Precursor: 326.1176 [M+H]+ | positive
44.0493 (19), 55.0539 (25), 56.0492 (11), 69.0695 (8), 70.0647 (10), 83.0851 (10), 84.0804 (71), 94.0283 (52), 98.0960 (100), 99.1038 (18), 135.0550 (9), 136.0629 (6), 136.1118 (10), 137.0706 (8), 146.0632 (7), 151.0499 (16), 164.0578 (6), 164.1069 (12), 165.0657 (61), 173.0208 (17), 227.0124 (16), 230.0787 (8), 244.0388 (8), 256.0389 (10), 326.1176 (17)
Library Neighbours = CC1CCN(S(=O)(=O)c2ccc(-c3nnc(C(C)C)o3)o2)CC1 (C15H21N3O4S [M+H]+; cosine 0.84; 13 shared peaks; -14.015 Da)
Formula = C14H19N3O4S
Precursor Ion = C14H20N3O4S+
Fragments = 165.0657 C8H9N2O2+, 98.0960 C6H12N+, 84.0804 C5H10N+
Smiles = CCc1nnc(-c2ccc(S(=O)(=O)N3CCCC(C)C3)o2)o1
Name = 1-{[5-(5-ETHYL-1,3,4-OXADIAZOL-2-YL)FURAN-2-YL]SULFONYL}-3-METHYLPIPERIDINE
Instrument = Orbitrap ID-X
Collision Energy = NCE 45%
